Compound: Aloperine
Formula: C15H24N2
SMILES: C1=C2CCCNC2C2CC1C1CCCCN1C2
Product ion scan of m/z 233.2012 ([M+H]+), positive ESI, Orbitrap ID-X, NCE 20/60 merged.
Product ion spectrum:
faint (below 5%) at m/z 84.080 [C5H10N+]	91.054 [C7H7+]	96.080 [C6H10N+]	105.070 [C8H9+]	122.096 [C8H12N+]	216.175 [C15H22N+].
moderate (5-30%) at m/z 70.065 [C4H8N+].
intense (above 30% of base peak) at m/z 98.096 [C6H12N+]	233.201 [C15H25N2+].
